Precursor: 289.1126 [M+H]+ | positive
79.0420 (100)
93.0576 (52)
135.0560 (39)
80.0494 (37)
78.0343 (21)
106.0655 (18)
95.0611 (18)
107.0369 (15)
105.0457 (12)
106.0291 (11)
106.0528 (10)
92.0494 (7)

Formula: C14H16N4OS. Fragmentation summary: 135.0560 C7H7N2O+; 93.0576 C6H7N+; 79.0420 C5H5N+. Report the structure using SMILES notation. Cn1cc(C2CSCCN2C(=O)c2ccncc2)cn1. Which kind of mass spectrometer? Bruker timsTOF Pro 2. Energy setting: 60 eV. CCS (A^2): 172.6.
